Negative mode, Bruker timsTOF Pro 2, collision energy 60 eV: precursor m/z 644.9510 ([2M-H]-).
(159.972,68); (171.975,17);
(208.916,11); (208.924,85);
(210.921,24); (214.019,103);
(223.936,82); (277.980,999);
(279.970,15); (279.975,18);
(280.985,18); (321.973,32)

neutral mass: 322.9786
formula: C11H11Cl2NO4S
fragments: 223.936 C6H4Cl2NO2S-; 208.924 C6H3Cl2O2S-
smiles: O=C(O)C1CCN(S(=O)(=O)c2cc(Cl)cc(Cl)c2)C1
